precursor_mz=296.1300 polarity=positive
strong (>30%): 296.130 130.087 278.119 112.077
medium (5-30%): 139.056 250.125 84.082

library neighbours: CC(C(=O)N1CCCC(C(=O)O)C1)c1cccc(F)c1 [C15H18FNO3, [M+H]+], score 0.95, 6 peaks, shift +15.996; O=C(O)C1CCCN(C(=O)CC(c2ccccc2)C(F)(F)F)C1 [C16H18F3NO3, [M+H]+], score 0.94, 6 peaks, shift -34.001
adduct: [M+H]+
candidate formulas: C15H18FNO4 (+2.5 ppm), C13H23F2NS2 (-4.3 ppm), C15H21NO3S (-5.1 ppm); 27 CHNOPSFCl formulas within 10 ppm
formula: C15H18FNO4
fragments: 278.119 C15H17FNO3+; 130.087 C6H12NO2+; 112.077 C6H10NO+
smiles: COc1ccc(CC(=O)N2CCCC(C(=O)O)C2)cc1F
instrument: Bruker timsTOF Pro 2
collision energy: 20 eV
ccs: 166.0
